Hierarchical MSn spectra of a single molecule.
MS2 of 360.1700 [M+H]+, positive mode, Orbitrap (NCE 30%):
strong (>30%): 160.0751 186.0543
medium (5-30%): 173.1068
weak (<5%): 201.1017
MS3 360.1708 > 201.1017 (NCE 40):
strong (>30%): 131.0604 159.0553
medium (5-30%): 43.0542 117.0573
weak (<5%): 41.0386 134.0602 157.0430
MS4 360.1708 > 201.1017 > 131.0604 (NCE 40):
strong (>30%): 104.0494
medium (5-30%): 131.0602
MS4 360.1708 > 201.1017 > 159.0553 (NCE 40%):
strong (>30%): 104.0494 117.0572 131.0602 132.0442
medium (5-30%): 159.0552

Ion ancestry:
C22H22N3O2+ -(C10H9NO)-> C12H13N2O+ -(C4H6O)-> C8H7N2+
C22H22N3O2+ -(C10H9NO)-> C12H13N2O+ -(C3H6)-> C9H7N2O+
Question: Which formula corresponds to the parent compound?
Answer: C22H21N3O2
Question: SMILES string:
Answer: CC(C)n1ccc2c(NC(=O)c3cn(C)c(=O)c4ccccc34)cccc21
